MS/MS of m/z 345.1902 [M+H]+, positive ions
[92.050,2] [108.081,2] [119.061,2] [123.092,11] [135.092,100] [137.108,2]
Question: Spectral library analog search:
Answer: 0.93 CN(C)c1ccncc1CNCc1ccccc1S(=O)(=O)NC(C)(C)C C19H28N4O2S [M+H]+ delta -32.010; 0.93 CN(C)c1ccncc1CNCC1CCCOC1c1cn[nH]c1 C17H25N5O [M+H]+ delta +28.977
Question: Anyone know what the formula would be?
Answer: C16H23F3N4O
Question: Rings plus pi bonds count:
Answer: 6
Question: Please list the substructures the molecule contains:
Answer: amide; secondary amine; pyridine; piperidine; trifluoromethyl
Question: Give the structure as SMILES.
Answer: CC(=O)N1CC(NCc2cnccc2N(C)C)CCC1C(F)(F)F
Question: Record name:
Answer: 1-[5-({[4-(dimethylamino)pyridin-3-yl]methyl}amino)-2-(trifluoromethyl)piperidin-1-yl]ethan-1-one
Question: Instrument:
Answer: Bruker timsTOF Pro 2
Question: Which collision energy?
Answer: 40 eV
Question: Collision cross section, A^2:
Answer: 174.9
